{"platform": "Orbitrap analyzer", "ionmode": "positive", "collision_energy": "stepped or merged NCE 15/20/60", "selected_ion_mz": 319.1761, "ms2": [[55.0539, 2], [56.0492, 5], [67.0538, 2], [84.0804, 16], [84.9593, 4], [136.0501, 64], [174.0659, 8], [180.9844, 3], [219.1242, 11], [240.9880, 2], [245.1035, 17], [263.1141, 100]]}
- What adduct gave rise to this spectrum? [M+H]+
- Candidate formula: C16H22N4O3
- Compound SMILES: CC(C)(C)OC(=O)N1CCC(n2c(=O)[nH]c3ncccc32)CC1
